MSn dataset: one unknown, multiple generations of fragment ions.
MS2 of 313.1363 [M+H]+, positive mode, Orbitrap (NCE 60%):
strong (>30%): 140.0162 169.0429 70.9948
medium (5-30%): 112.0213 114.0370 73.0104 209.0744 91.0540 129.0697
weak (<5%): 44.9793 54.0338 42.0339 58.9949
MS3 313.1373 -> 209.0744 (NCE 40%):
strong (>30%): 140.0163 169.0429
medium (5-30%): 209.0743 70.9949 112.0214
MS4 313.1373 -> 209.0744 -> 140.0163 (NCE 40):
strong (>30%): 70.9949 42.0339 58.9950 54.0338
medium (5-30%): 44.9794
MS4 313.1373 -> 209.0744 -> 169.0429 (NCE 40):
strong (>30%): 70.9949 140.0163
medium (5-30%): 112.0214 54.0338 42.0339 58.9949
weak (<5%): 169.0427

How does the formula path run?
C18H21N2OS+ -(C8H8)-> C10H13N2OS+ -(C4H7N)-> C6H6NOS+
C18H21N2OS+ -(C8H8)-> C10H13N2OS+ -(C3H4)-> C7H9N2OS+
Question: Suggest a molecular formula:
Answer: C18H20N2OS
Question: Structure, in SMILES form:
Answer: Cc1nc(C)c(C(=O)N2CC3(CC(c4ccccc4)C3)C2)s1
